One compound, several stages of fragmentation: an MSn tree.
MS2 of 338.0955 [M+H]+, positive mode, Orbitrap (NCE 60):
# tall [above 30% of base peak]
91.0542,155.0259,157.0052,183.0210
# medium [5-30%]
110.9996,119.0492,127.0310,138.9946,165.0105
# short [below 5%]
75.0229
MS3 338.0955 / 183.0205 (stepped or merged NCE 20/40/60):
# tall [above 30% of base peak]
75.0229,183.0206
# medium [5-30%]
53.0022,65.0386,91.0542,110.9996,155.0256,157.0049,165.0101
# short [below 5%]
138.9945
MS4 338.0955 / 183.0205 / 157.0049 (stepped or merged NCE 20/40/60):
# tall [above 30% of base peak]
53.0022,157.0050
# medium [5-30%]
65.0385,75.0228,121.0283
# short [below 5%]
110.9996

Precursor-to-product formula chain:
C17H18ClFNO3+, minus C8H10FNO gives C9H8ClO2+, minus C2H2 gives C7H6ClO2+
Formula	C17H17ClFNO3
Smiles	OC(CNCc1cc(Cl)c2c(c1)OCCO2)c1ccccc1F
